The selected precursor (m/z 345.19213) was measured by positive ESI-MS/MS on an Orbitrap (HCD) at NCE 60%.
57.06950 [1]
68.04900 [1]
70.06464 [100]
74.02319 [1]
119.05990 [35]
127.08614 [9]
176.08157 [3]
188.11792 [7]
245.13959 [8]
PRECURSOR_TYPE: [M+H]+
Neutral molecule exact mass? 344.1848
MolecularFormula: C18H24N4O3
Elemental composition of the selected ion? C18H25N4O3+
Can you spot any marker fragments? 70.06464 = pyrrolinium (proline/pyrrolidine immonium)
Any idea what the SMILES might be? CC(C)(C)OC(=O)NCC(=O)N1CCC(n2cnc3ccccc32)C1
